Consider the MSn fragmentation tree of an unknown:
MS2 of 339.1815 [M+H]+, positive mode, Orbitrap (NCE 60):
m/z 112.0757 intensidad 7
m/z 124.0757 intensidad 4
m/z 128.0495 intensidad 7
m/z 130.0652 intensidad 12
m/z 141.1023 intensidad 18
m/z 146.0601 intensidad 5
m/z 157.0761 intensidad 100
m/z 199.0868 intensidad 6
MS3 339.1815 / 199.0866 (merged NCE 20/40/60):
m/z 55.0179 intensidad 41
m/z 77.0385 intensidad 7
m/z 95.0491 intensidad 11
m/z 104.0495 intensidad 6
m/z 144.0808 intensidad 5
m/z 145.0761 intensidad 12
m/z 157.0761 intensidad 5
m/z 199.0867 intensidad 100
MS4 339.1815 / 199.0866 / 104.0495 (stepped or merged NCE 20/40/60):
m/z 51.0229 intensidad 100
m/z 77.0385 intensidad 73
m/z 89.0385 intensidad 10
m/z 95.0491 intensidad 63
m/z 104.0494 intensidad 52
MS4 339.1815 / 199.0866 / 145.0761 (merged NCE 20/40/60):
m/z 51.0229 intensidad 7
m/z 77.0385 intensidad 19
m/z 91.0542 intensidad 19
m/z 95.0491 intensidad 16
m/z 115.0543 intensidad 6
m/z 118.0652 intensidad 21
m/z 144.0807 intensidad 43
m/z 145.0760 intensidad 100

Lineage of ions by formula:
C19H23N4O2+, minus C7H12N2O gives C12H11N2O+, minus C5H5NO gives C7H6N+
C19H23N4O2+, minus C7H12N2O gives C12H11N2O+, minus C3H2O gives C9H9N2+
- Proposed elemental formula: C19H22N4O2
- Translate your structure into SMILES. c1c(CCC(=O)N2CCC3(CNC(=O)C3)C2)cnn1-c1ccccc1
